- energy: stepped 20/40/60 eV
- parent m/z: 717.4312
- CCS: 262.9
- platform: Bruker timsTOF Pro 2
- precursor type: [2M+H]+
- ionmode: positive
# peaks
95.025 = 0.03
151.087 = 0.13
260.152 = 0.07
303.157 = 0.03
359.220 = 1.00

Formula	C18H26N6O2
Smiles	COC1CC(c2nnc3n2CCC3)N(C(=O)c2cnn(C(C)(C)C)c2)C1
